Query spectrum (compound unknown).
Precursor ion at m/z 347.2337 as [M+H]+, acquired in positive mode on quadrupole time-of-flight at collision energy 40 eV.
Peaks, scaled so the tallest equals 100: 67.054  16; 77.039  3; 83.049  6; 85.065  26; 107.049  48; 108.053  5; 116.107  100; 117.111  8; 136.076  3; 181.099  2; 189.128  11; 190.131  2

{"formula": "C20H30N2O3", "smiles": "C1(Oc2cccc(CNC(=O)N(C)C3CCOCC3)c2)CCCCC1", "name": "1-{[3-(cyclohexyloxy)phenyl]methyl}-3-methyl-3-(oxan-4-yl)urea"}
